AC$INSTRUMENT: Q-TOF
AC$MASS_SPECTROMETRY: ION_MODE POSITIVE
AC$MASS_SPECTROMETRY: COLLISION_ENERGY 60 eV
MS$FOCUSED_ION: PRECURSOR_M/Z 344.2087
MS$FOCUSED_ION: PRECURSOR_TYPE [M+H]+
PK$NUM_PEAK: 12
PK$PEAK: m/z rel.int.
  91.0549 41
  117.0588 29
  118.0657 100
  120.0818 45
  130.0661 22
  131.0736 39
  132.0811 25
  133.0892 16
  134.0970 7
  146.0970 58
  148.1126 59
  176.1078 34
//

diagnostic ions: 91.0549 = benzyl/tropylium
formula: C18H25N5O2
rdbe: 9
groups: secondary amine; aniline nitrogen; benzene ring; morpholine
smiles: c1ccc(N2CCOCC2)c(CNCC2CCC(c3ncn[nH]3)O2)c1
